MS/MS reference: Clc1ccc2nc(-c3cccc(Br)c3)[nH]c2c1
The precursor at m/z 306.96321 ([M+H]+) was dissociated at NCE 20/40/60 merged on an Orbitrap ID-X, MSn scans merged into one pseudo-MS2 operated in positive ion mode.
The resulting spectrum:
228.04482 (100) C13H9ClN2+
306.96319 (60) C13H9BrClN2+
227.03712 (27) C13H8ClN2+
193.07592 (22) C13H9N2+
192.06809 (21) C13H8N2+
166.06512 (11)
90.03380 (9)
98.99947 (9)
